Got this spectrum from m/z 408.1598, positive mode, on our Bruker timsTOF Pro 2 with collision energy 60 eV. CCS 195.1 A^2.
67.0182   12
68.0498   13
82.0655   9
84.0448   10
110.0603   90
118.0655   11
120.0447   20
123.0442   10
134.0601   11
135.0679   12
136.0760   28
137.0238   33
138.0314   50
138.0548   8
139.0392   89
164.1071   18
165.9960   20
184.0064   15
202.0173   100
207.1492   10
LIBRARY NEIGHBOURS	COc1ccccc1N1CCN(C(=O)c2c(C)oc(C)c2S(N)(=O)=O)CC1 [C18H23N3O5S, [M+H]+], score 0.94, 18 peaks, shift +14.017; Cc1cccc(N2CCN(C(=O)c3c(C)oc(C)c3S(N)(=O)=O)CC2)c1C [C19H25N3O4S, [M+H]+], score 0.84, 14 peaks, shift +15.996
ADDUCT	[M+H]+
CANDIDATE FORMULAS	C27H21NO3 (+0.9 ppm), C19H25N3O5S (+2.5 ppm), C14H26ClN7O3S (+4.6 ppm), C16H23F2N3O7 (+5.2 ppm), C22H27ClFNOS (+9.7 ppm); 138 CHNOPSFCl formulas within 10 ppm
FORMULA	C19H25N3O5S
FRAGMENTS	202.0173 C7H8NO4S+; 136.0760 C8H10NO+; 110.0603 C6H8NO+
GROUPS	amide; aniline nitrogen; sulfonamide; benzene ring; piperazine; furan
SMILES	c1(C(=O)N2CCN(c3ccccc3OCC)CC2)c(C)oc(C)c1S(N)(=O)=O
NAME	4-[4-(2-ethoxyphenyl)piperazine-1-carbonyl]-2,5-dimethylfuran-3-sulfonamide
